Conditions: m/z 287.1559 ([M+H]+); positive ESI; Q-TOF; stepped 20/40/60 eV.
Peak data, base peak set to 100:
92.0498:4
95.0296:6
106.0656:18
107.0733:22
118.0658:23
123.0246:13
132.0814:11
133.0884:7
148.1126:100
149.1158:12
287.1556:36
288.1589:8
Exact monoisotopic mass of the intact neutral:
286.1481
m/z 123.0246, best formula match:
C7H4FO+
Which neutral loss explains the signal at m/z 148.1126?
C7H6FNO
Deduce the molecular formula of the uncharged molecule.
C17H19FN2O
Structure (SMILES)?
Cc1cccnc1C(NC(=O)c1ccccc1F)C(C)C
Name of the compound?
2-fluoro-N-[2-methyl-1-(3-methylpyridin-2-yl)propyl]benzamide
